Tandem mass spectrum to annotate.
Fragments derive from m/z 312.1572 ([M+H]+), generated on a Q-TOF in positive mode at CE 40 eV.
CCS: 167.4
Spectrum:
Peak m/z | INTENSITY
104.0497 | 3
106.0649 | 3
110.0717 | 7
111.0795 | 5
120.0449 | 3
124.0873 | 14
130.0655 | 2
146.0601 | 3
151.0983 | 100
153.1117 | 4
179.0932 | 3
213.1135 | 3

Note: [M+H]+ assumed; M = 312.1572 - 1.0073 = 311.1499 Da.
Of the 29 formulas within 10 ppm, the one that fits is C15H17N7O (+1.5 ppm, RDBE 11).
MS2 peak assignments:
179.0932 C8H11N4O+, loss of C7H7N3
151.0983 C7H11N4+, loss of C8H7N3O
124.0873 C6H10N3+, loss of C9H8N4O
110.0717 C5H8N3+, loss of C10H10N4O
Suggested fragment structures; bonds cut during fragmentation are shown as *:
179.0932 *C(=O)N1CCn2c(CC)nnc2C1
151.0983 *N1CCn2c(CC)nnc2C1
Identified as n1nc(CC)n2c1CN(C(=O)Cn1nnc3ccccc31)CC2 (molecular formula C15H17N7O).
